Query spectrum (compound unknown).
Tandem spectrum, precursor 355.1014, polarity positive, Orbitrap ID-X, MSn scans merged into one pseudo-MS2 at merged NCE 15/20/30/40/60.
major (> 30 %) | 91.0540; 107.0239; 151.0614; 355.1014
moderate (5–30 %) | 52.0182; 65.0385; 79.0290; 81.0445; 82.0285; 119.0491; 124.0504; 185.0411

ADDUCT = [M+H]+
FORMULA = C15H13F3N4O3
SMILES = Cc1noc2ncnc(NC(CO)c3ccccc3OC(F)(F)F)c12
